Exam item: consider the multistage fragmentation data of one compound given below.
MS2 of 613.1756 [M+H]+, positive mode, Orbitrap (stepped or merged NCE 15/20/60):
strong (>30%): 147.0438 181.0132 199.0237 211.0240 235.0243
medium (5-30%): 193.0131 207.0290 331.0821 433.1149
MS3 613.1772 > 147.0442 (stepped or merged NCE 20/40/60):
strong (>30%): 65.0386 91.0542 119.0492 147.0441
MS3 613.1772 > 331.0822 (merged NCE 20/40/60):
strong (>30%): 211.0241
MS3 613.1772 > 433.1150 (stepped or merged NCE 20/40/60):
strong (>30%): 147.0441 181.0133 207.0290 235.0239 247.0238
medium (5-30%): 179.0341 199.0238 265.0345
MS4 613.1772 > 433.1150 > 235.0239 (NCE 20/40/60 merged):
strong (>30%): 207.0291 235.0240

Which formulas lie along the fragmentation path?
C27H33O16+ -(C10H18O9)-> C17H15O7+
C27H33O16+ -(C6H12O6)-> C21H21O10+ -(C10H14O4)-> C11H7O6+
1. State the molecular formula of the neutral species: C27H32O16
2. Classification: Organic oxygen compounds > Organooxygen compounds > Carbohydrates and carbohydrate conjugates
3. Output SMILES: C1(O)C(CO)OC(C2=C(O)C(=C(O)C=Cc3ccc(O)cc3)C(=O)C(O)(C3OC(CO)C(O)C(O)C3O)C2=O)C(O)C1O
4. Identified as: Hydroxysafflor Yellow A
